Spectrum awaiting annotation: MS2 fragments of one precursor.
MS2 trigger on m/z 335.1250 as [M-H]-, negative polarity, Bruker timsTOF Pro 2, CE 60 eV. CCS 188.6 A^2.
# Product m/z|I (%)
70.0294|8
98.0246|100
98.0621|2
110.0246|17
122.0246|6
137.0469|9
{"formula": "C16H20N2O6", "smiles": "COc1cc(OC)cc(N2CC(C(=O)NCCC(=O)O)CC2=O)c1", "name": "3-{[1-(3,5-dimethoxyphenyl)-5-oxopyrrolidin-3-yl]formamido}propanoic acid"}
